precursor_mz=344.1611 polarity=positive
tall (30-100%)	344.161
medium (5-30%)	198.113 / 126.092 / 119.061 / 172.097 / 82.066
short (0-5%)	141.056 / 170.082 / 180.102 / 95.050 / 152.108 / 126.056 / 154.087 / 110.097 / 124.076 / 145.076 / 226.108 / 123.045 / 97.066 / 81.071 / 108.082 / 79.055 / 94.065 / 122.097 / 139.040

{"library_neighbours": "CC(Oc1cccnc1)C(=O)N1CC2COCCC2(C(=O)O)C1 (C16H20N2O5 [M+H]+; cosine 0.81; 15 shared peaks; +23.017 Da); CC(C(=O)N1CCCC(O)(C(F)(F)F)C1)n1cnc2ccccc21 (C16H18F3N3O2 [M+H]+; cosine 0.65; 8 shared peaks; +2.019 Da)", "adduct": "[M+H]+", "candidate_formulas": "C12H27Cl2N5O2 (-1.0 ppm), C18H21N3O4 (+1.8 ppm), C9H26N7O3PS (-5.0 ppm), C19H22FN3S (+5.8 ppm), C17H24F2NO2P (+7.4 ppm); 50 CHNOPSFCl formulas within 10 ppm", "formula": "C18H21N3O4", "precursor_ion": "C18H22N3O4+", "fragments": "198.113 C10H16NO3+; 180.102 C10H14NO2+; 172.097 C8H14NO3+; 170.082 C8H12NO3+; 141.056 C7H9O3+; 126.092 C7H12NO+; 119.061 C7H7N2+; 82.066 C5H8N+", "rdbe": "10", "smiles": "CC(C(=O)N1CC2COCCC2(C(=O)O)C1)n1cnc2ccccc21", "name": "(3aS,7aS)-2-[2-(1H-1,3-benzodiazol-1-yl)propanoyl]-octahydropyrano[3,4-c]pyrrole-7a-carboxylic acid", "instrument": "Bruker timsTOF Pro 2", "collision_energy": "20/40/60 eV combined", "ccs": "183.9"}
